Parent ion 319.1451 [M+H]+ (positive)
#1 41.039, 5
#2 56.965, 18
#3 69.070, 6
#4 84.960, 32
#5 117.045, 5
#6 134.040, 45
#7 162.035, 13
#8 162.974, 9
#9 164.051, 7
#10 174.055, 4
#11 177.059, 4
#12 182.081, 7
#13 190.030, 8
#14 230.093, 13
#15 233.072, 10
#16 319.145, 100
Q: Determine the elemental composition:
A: C17H19FN2O3
Q: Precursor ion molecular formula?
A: C17H20FN2O3+
Q: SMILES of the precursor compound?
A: CCC1(C)COCCN1C(=O)c1cc(=O)[nH]c2ccc(F)cc12
Q: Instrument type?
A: Orbitrap ID-X, MSn scans merged into one pseudo-MS2
Q: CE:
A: merged NCE 15/20/30/40/60
